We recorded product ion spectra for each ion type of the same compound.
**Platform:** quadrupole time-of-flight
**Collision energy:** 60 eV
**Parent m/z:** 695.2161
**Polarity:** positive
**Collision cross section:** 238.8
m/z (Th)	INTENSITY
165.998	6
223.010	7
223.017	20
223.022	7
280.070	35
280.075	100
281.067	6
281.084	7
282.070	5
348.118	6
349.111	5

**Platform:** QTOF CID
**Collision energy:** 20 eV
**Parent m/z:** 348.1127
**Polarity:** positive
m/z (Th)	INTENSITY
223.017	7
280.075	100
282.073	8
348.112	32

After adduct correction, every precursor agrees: 347.1044 from 695.2161 as [2M+H]+; 347.1054 from 348.1127 as [M+H]+.
{"formula": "C15H17N5O3S", "fragments": "from the [M+H]+ precursor, 280.075 C12H14N3O3S+; 223.017 C9H7N2O3S+", "smiles": "Cn1c(=O)c2cc(C(=O)NCCCn3ccnc3)sc2n(C)c1=O"}
